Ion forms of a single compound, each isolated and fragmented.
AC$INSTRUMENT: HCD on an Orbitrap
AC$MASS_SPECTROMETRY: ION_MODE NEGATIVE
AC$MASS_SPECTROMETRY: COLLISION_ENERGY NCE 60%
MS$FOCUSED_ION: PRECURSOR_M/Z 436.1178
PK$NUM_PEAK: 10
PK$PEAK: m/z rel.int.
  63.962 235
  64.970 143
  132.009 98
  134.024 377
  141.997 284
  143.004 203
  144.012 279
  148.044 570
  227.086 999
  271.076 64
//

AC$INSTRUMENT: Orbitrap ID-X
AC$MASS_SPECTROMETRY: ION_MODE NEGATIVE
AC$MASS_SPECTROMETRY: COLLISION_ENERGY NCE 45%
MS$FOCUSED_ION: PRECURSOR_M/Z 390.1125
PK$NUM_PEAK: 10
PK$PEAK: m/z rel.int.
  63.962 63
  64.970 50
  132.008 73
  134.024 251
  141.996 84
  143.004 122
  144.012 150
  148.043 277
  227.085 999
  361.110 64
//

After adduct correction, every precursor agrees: 391.1196 from 436.1178 as [M+HCOO]-; 391.1198 from 390.1125 as [M-H]-.
Top-ranked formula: C18H21N3O5S
What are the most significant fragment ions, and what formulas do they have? from the [M+HCOO]- precursor, 227.086 C10H15N2O2S-, 148.044 C5H10NO2S-, 144.012 C5H6NO2S-, 141.997 C5H4NO2S-, 134.024 C7H4NO2-
Resolved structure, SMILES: c1(S(=O)(=O)N2CCCCC2)cc(C(=O)Nc2ccc3c(c2)OCO3)n(C)c1
